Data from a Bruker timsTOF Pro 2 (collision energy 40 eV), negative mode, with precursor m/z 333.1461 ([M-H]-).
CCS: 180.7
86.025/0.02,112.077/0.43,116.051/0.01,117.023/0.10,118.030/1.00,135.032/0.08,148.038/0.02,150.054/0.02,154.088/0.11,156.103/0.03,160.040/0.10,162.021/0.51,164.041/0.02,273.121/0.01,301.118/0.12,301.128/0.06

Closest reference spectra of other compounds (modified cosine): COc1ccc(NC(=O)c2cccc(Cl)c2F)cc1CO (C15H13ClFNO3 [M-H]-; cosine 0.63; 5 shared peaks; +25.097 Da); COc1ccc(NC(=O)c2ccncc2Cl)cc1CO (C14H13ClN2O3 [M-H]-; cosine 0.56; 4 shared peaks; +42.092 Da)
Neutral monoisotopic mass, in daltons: 334.1529
Candidate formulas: C17H22N2O5 (+1.5 ppm), C14H23FN2O6 (-1.9 ppm), C15H24F2N2O2S (+2.2 ppm); 48 CHNOPSFCl formulas within 10 ppm
Formula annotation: C17H22N2O5
Substructure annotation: ester; lactam; methoxy; carbamate; benzene ring
Output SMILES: COC(=O)Nc1cccc(C(=O)OCCN2CCCCCC2=O)c1
